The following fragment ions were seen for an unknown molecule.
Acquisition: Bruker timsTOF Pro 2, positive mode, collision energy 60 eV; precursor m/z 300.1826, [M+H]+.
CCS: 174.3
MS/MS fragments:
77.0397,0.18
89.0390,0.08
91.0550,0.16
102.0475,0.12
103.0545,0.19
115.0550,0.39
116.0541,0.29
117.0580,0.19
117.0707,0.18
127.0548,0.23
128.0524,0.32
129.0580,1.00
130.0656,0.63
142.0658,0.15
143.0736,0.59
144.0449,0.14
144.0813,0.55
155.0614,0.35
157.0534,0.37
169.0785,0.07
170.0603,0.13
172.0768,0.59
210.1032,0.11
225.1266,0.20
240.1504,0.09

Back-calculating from [M+H]+, 300.1826 - 1.0073 yields a neutral mass of 299.1753 Da.
Entry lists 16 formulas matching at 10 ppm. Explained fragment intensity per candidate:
C13H22FN5O2 -1.4 ppm, 47%
C16H21N5O +2.4 ppm, 91%
C14H26N3O2P -3.1 ppm, 44%
C8H25N7O3S +4.6 ppm, 37%
C13H25N5OS -8.9 ppm, 19%
C16H21N5O is favoured by the fragmentation data (+2.4 ppm; RDBE 9).
Assigned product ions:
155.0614 C10H7N2+, loss of C6H15N3O
103.0545 C8H7+, loss of C8H15N5O
91.0550 C7H7+, loss of C9H15N5O; benzyl/tropylium
89.0390 C7H5+, loss of C9H17N5O
77.0397 C6H5+, loss of C10H17N5O; phenyl
Bond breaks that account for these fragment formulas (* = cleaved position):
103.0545 *c1ccccc1CC
91.0550 *Cc1ccccc1*
89.0390 *Cc1ccccc1*
77.0397 *c1ccccc1*
Verdict: 1-(2-ethylphenyl)-N-methyl-N-(1-methylazetidin-3-yl)-1H-1,2,3-triazole-4-carboxamide, formula C16H21N5O, SMILES CCc1ccccc1-n1cc(C(=O)N(C)C2CN(C)C2)nn1.
